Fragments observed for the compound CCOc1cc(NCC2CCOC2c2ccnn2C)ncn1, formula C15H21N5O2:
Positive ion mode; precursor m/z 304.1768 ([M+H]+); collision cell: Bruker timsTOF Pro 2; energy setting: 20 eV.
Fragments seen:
153.1026 (999), 152.0821 (559), 304.1768 (399), 165.1025 (90), 124.0508 (65), 222.1237 (28)
Collision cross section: 169.1
